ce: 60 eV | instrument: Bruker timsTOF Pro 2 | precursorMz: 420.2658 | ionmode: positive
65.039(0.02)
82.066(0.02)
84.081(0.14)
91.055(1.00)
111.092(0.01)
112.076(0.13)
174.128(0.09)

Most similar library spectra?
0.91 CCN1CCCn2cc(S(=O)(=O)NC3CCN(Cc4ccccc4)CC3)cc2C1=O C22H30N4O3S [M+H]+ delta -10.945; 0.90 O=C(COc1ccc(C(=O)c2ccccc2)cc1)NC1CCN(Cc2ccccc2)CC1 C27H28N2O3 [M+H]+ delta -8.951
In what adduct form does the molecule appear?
[M+H]+
Exact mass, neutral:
419.2573
Formulas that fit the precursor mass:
C26H33N3O2 (+3.0 ppm), C19H30FN9O (+6.7 ppm), C12H34FN9O6 (-7.4 ppm), C22H42ClNO2S (-9.4 ppm); 50 CHNOPSFCl formulas within 10 ppm
Neutral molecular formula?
C26H33N3O2
Write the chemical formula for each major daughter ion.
174.128 C12H16N+, 112.076 C6H10NO+, 91.055 C7H7+, 84.081 C5H10N+
Identify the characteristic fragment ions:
91.055 = benzyl/tropylium, 84.081 = tetrahydropyridinium (piperidine type)
SMILES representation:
O=C(NC1CCN(Cc2ccccc2)CC1)C1CCCN(C(=O)Cc2ccccc2)C1
